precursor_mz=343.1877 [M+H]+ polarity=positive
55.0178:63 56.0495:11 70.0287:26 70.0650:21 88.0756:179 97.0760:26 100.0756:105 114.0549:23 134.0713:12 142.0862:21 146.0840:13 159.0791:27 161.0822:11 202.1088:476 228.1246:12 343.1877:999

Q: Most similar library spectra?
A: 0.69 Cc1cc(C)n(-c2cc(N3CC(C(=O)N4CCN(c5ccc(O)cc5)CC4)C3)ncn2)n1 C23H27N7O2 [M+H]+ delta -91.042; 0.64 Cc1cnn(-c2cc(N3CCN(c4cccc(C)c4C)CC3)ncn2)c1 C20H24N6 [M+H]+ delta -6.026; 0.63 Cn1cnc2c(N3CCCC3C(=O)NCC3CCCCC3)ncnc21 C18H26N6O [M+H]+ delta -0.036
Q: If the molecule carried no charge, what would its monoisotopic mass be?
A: 342.1804
Q: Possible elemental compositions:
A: C17H22N6O2 (0.0 ppm), C19H25F3O2 (-0.7 ppm), C12H22F4N6O (+3.8 ppm), C16H26N2O6 (+3.9 ppm); 22 CHNOPSFCl formulas within 5 ppm
Q: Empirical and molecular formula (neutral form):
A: C17H22N6O2
Q: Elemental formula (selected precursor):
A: C17H23N6O2+
Q: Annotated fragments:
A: 202.1088 C10H12N5+, 100.0756 C5H10NO+, 88.0756 C4H10NO+, 55.0178 C3H3O+
Q: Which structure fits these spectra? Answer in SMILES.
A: Cc1cc(C)n(-c2cc(N3CC(C(=O)N4CCOCC4)C3)ncn2)n1
Q: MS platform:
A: Orbitrap ID-X
Q: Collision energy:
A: NCE 20/45/60 merged
